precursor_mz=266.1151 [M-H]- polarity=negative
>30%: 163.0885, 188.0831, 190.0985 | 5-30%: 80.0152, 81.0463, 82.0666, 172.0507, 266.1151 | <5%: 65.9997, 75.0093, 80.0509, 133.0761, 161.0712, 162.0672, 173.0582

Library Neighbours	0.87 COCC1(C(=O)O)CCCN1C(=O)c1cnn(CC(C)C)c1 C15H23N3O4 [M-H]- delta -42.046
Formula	C12H17N3O4
Precursor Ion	C12H16N3O4-
Fragments	190.0985 C10H12N3O-; 188.0831 C10H10N3O-; 172.0507 C9H6N3O-; 163.0885 C9H11N2O-; 82.0666 C5H8N-; 81.0463 C4H5N2-; 80.0509 C5H6N-; 80.0152 C4H2NO-
Rdbe	6
Groups	carboxylic acid, amide, methoxy, pyrrolidine, pyrazole
Smiles	COCC1(C(=O)O)CCCN1C(=O)c1cnn(C)c1
Instrument	Bruker timsTOF Pro 2
Collision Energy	20/40/60 eV combined
Ccs	159.5
